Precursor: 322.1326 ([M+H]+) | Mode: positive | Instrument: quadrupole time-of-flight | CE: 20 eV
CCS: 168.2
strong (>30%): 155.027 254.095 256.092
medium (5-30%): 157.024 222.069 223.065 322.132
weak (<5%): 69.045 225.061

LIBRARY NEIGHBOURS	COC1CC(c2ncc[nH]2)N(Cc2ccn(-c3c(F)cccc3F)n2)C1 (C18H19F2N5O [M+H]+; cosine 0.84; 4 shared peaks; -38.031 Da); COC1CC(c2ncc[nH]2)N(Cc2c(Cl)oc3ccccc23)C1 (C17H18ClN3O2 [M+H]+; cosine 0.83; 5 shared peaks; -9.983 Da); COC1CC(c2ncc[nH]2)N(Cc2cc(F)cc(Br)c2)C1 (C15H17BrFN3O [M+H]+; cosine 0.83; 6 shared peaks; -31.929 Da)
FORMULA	C16H20ClN3O2
PRECURSOR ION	C16H21ClN3O2+
RDBE	8
GROUPS	methoxy, tertiary amine, benzene ring, pyrrolidine, imidazole, aryl chloride
SMILES	COC1CC(c2ncc[nH]2)N(Cc2ccc(OC)c(Cl)c2)C1
NAME	2-[(4R)-1-[(3-chloro-4-methoxyphenyl)methyl]-4-methoxypyrrolidin-2-yl]-1H-imidazole
